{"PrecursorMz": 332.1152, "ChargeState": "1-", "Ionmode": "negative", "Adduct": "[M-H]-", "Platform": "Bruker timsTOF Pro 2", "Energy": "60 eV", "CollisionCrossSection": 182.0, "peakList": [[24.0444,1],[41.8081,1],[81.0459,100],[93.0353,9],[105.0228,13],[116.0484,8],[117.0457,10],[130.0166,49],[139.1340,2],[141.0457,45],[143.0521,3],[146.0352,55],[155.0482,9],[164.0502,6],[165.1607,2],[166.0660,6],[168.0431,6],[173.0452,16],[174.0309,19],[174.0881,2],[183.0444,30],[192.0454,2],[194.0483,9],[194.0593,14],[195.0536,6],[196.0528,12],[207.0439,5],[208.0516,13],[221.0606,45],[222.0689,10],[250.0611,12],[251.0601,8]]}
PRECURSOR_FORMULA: C18H14N5O2-
Which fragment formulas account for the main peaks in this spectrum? 146.0352 C7H4N3O-; 141.0457 C9H5N2-; 81.0459 C4H5N2-
Loss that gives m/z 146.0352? C11H10N2O
Neutral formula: C18H15N5O2
Unsaturation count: 14
SMILES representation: Cn1nccc1C(=O)Nc1cc(-c2ccoc2)nn1-c1ccccc1
